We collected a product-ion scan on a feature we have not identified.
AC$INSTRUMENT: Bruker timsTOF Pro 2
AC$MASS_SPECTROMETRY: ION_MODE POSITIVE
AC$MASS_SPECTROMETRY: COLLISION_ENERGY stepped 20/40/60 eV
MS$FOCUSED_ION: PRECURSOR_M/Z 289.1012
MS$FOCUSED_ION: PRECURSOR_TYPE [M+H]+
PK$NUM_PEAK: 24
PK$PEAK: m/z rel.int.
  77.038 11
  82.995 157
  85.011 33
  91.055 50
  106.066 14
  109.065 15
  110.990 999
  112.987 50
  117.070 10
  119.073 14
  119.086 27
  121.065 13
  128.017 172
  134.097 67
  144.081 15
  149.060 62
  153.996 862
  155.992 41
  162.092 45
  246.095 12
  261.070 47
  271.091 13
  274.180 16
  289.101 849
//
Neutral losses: C2H4 (ethylene) to 261.070. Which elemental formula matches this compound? C15H16N2O2S. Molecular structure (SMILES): CCc1cc(NC(=O)c2ccc(C(N)=O)s2)ccc1C.
